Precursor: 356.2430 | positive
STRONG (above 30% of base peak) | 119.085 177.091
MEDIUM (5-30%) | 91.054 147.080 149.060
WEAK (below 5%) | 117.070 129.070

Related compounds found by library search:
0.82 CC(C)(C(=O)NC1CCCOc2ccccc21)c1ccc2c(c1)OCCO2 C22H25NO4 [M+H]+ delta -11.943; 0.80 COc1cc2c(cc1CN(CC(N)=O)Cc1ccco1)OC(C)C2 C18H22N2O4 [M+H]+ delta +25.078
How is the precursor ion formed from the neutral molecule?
[M+NH4]+
Molecular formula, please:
C19H30O5
Major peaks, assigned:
177.091 C11H13O2+, 149.060 C9H9O2+, 147.080 C10H11O+, 119.085 C9H11+, 117.070 C9H9+, 91.054 C7H7+
Which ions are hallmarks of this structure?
91.054 = benzyl/tropylium
Compound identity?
Piperonyl butoxide
Assigned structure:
c1c(CCC)c(COCCOCCOCCCC)cc2c1OCO2
Which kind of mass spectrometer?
Orbitrap ID-X
Collision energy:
NCE 15/20/60 merged
